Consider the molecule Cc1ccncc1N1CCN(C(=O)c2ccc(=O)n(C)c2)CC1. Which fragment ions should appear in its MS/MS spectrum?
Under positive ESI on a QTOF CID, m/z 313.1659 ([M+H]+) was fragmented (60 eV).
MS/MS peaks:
Peak m/z,height
68.050,4
79.019,5
80.050,14
92.050,2
93.058,4
95.013,64
106.066,2
108.045,48
109.029,3
119.061,4
121.076,9
136.040,100
